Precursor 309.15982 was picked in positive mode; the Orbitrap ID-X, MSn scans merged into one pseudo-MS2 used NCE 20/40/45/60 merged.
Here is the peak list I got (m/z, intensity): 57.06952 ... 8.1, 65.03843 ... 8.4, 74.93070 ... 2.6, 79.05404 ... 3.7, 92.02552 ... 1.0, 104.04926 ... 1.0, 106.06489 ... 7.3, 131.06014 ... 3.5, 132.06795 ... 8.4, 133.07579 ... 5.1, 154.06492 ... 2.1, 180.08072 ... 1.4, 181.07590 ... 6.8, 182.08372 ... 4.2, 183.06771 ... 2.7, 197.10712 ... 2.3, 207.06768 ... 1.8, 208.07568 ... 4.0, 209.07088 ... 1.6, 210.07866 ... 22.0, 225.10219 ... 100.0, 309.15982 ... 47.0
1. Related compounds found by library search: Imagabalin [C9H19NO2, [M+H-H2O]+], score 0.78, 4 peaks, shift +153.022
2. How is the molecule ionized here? [M+H]+
3. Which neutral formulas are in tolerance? C10H22FN6O2P (-0.1 ppm), C19H20N2O2 (+0.2 ppm), C13H26Cl2N4 (-2.9 ppm), C16H21FN2O3 (-3.5 ppm); 13 CHNOPSFCl formulas within 5 ppm
4. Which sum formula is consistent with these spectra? C19H20N2O2
5. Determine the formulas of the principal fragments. 225.10219 C14H13N2O+, 210.07866 C13H10N2O+, 106.06489 C7H8N+, 65.03843 C5H5+, 57.06952 C4H9+
6. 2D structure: CC(C)CC(=O)Nc1cccc(-c2nc3ccccc3o2)c1C
